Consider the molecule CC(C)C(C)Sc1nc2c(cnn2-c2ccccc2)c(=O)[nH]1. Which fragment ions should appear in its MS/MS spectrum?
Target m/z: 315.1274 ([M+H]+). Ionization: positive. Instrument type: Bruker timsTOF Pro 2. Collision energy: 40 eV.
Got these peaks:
	119.061=6
	131.061=8
	141.046=3
	143.061=14
	144.048=30
	158.072=21
	159.066=8
	161.017=3
	168.057=6
	169.041=24
	186.067=58
	200.028=7
	202.044=13
	211.062=11
	228.024=100
	245.050=74
Collision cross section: 173.3
